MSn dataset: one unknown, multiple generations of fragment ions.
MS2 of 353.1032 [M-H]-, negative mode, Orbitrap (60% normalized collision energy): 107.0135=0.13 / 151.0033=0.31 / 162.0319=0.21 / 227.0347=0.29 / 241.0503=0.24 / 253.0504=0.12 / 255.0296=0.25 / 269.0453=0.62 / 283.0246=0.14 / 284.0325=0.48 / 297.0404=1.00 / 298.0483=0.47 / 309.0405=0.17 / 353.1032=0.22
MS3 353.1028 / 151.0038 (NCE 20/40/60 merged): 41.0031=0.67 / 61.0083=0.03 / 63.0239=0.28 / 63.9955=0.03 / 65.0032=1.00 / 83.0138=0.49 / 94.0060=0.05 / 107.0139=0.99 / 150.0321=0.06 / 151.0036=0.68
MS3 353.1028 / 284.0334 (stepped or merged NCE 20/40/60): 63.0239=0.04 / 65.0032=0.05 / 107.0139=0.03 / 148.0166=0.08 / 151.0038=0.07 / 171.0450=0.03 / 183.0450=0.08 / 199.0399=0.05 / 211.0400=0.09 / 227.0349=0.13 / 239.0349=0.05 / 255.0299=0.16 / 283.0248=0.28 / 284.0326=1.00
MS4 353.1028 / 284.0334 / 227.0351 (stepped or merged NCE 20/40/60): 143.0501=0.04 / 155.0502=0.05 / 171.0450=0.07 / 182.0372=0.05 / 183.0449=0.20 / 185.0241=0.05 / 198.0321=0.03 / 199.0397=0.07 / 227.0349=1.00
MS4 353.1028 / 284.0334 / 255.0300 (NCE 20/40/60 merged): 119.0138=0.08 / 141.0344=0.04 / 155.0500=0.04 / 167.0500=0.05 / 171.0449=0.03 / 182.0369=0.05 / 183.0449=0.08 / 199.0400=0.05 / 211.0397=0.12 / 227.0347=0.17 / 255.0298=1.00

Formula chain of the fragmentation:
C20H17O6-, minus C5H9 gives C15H8O6-, minus CHO gives C14H7O5-
Question: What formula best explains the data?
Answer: C20H18O6
Question: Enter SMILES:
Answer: CC(C)=CCc1cc(-c2coc3cc(O)cc(O)c3c2=O)cc(O)c1O
Question: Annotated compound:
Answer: Glycyrrhisoflavone
